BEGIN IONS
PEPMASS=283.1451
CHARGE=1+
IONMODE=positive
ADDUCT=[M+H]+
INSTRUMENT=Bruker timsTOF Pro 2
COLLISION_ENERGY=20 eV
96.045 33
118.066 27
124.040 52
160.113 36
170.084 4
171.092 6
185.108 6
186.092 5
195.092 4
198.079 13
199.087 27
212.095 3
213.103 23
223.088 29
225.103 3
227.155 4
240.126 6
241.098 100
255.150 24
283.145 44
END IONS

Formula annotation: C17H18N2O2. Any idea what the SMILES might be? C#Cc1cccc(N(C(=O)Cc2cc(C)on2)C(C)C)c1. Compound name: N-(3-ethynylphenyl)-2-(5-methyl-1,2-oxazol-3-yl)-N-(propan-2-yl)acetamide.
